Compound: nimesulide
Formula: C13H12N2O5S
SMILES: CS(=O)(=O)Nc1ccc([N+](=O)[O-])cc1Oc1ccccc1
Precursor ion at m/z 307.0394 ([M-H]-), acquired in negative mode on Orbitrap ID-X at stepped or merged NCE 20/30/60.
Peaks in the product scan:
Moderate [5–30 %]:
45.993 [NO2-]	63.962 [O2S-]	78.985 [CH3O2S-]	122.024 [C6H4NO2-]	142.066
Major [> 30 %]:
228.053 [C12H8N2O3-]	229.061 [C12H9N2O3-]	307.038 [C13H11N2O5S-]
